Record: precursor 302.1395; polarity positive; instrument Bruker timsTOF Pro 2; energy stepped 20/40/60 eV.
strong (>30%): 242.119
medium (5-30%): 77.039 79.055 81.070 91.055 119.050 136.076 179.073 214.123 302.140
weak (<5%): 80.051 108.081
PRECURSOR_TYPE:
[M+H]+
Deduce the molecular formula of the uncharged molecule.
C17H19NO4
Canonical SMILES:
COC(=O)Cc1ccc(OCc2noc3c2CCCC3)cc1
Proposed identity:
methyl 2-{4-[(4,5,6,7-tetrahydro-1,2-benzoxazol-3-yl)methoxy]phenyl}acetate
